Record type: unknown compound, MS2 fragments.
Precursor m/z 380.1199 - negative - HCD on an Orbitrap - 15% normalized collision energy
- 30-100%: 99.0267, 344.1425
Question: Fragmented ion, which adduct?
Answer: [M+Cl]-
Question: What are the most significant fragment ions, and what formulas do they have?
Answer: 344.1425 C18H22N3O2S-
Question: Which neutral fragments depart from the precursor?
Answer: ClH (hydrogen chloride) to 344.1425
Question: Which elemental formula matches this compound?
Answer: C18H23N3O2S
Question: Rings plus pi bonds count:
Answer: 9
Question: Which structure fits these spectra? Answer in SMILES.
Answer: CCCc1nnsc1C(=O)NCC1(c2ccccc2)CCOCC1
